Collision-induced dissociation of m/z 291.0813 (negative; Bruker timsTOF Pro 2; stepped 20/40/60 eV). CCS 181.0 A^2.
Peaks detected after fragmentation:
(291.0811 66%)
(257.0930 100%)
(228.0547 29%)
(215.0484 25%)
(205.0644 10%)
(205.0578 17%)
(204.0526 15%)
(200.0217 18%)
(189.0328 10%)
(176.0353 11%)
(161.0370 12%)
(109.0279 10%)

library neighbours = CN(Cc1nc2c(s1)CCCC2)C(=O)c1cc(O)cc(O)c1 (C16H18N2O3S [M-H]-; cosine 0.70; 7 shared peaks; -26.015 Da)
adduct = [M-H]-
formula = C14H16N2O3S
precursor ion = C14H15N2O3S-
fragments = 109.0279 C6H5O2-
smiles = CCc1cnc(CN(C)C(=O)c2cc(O)cc(O)c2)s1
